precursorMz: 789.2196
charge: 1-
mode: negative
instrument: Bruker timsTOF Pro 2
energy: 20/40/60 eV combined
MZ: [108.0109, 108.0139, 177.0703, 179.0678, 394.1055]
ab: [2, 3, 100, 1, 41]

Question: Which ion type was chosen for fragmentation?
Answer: [2M-H]-
Question: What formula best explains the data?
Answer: C15H20F3N3O4S
Question: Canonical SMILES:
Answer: CCNS(=O)(=O)C1CCN(C(=O)NCc2ccc(OC(F)F)c(F)c2)C1
